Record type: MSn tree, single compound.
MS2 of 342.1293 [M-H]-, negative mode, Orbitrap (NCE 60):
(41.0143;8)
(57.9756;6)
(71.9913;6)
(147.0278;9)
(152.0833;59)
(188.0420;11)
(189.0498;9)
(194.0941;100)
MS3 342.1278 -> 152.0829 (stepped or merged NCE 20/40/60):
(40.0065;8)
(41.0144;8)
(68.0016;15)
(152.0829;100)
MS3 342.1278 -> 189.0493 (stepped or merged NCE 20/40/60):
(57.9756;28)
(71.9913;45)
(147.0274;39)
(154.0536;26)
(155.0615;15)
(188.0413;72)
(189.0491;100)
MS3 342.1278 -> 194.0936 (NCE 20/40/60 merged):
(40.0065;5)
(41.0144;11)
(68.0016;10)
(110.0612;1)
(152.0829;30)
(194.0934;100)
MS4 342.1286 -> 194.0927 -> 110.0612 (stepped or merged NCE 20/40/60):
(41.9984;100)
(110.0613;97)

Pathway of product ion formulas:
C18H20N3O2S- -(C8H11NO2)-> C10H9N2S-
Formula	C18H21N3O2S
Smiles	CC(=O)N1CCC(C(=O)Nc2nc(-c3ccccc3C)cs2)CC1
